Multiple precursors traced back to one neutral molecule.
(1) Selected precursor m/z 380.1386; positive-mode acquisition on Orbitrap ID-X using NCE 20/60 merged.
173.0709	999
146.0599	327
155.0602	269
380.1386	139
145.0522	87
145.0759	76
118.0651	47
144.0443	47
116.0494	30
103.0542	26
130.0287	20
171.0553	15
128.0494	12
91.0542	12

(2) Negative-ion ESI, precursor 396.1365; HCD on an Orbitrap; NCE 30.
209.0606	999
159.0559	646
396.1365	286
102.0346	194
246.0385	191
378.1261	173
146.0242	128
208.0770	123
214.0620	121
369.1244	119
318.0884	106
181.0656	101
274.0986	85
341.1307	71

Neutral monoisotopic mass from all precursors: 397.1419 from 380.1386 as [M+H-H2O]+; 397.1438 from 396.1365 as [M-H]-.
- What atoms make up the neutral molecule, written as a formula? C24H19N3O3
- Major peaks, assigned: from the [M-H]- precursor, 378.1261 C24H16N3O2-; 209.0606 C14H9O2-; 159.0559 C9H7N2O-; 146.0242 C8H4NO2-; 102.0346 C7H4N-
- What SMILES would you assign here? Cn1nc(CNC(=O)c2ccccc2C(=O)c2ccccc2)c2ccccc2c1=O
